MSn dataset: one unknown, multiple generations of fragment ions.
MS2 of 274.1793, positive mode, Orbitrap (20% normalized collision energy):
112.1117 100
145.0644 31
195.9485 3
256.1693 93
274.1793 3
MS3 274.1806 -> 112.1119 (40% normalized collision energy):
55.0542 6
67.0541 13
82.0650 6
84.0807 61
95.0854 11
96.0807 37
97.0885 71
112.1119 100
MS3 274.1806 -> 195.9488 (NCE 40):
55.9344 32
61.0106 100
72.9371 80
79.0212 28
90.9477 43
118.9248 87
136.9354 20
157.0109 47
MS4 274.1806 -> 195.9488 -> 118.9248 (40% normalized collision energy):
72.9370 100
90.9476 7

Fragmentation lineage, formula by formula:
C17H24NO2+ -(C10H10O2)-> C7H14N+
1. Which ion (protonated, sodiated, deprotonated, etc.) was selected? [M+H]+
2. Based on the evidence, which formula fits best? C17H23NO2
3. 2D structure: CC(C)(O)C1CCCN1C(=O)C1CC1c1ccccc1
